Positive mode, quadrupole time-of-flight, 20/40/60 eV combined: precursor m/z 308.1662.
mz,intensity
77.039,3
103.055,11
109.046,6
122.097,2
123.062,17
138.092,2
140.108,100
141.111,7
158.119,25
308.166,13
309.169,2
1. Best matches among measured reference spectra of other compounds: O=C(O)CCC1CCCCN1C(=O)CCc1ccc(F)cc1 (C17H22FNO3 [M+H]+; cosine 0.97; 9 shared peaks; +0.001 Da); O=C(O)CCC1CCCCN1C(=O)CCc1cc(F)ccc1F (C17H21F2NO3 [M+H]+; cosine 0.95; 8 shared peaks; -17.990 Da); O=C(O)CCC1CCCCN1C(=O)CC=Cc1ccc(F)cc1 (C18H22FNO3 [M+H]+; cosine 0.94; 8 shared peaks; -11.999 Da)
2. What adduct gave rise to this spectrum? [M+H]+
3. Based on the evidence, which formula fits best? C17H22FNO3
4. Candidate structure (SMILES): O=C(O)CCC1CCCCN1C(=O)CCc1ccccc1F
